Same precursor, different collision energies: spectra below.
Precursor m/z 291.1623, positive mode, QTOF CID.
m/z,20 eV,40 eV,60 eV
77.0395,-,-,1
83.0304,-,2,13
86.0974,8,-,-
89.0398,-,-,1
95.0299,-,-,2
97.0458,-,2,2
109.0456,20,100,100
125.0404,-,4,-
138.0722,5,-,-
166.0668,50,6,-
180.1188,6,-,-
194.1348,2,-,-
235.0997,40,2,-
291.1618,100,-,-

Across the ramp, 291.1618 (C15H20FN4O+) is the base peak at the low end and 109.0456 (C7H6F+) at the high end.
ADDUCT	[M+H]+
FRAGMENTS	235.0997 C11H12FN4O+; 166.0668 C9H9FNO+; 109.0456 C7H6F+
FORMULA	C15H19FN4O
SMILES	CC(C)(C)N(Cc1ccc(F)cc1)C(=O)Cn1ccnn1
